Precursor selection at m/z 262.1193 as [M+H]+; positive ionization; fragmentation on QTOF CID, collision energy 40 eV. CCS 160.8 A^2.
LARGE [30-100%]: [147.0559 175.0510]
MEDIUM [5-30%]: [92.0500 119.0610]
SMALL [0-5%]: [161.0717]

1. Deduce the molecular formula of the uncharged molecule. C13H15N3O3
2. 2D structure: c1c(C(=O)N2CC(OC)C2)ccc2c1[nH]c(=O)n2C
